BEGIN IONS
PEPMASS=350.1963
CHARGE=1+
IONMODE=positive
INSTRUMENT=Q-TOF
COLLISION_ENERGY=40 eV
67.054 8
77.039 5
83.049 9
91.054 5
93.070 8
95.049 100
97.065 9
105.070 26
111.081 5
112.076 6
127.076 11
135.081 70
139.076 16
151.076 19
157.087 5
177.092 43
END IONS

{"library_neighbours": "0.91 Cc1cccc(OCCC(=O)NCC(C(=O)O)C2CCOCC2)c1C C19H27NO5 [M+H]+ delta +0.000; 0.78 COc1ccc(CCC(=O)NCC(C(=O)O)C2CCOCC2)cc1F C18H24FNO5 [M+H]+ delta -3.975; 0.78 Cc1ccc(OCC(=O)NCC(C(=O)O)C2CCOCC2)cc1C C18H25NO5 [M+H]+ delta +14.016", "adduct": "[M+H]+", "candidate_formulas": "C19H27NO5 (+0.3 ppm), C12H27N7O3S (-1.7 ppm), C12H27F4N5S (-9.5 ppm); 31 CHNOPSFCl formulas within 10 ppm", "formula": "C19H27NO5", "precursor_ion": "C19H28NO5+", "smiles": "Cc1ccc(C)c(OCCC(=O)NCC(C(=O)O)C2CCOCC2)c1"}
